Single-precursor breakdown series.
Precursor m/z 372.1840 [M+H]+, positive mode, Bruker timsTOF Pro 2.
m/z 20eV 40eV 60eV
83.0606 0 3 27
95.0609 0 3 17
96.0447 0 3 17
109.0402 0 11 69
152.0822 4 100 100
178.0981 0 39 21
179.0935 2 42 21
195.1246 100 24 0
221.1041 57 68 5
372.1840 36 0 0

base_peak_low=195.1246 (C9H15N4O+); base_peak_high=152.0822 (C7H10N3O+)
Formula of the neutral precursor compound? C19H22FN5O2. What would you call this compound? N-[(1R,2S)-2-(4-fluorophenyl)cyclopropyl]-4-(4-methoxypyrimidin-2-yl)piperazine-1-carboxamide. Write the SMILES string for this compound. COc1ccnc(N2CCN(C(=O)NC3CC3c3ccc(F)cc3)CC2)n1.
